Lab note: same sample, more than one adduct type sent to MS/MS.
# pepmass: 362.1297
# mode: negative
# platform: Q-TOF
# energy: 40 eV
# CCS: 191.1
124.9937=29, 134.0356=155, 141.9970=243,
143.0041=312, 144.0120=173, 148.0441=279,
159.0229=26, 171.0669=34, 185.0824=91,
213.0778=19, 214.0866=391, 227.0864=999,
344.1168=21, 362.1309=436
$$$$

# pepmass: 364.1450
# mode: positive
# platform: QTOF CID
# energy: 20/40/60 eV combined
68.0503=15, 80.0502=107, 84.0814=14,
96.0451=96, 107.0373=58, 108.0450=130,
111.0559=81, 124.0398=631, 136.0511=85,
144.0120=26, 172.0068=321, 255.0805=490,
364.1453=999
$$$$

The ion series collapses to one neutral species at 363.1370 from 362.1297 as [M-H]-; 363.1377 from 364.1450 as [M+H]+.
1. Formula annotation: C16H21N5O3S
2. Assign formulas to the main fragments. from the [M+H]+ precursor, 255.0805 C11H15N2O3S+; 172.0068 C6H6NO3S+; 136.0511 C6H6N3O+; 108.0450 C6H6NO+; 80.0502 C5H6N+
3. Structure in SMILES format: Cc1nnccc1NC(=O)c1cc(S(=O)(=O)N2CCCCC2)cn1C
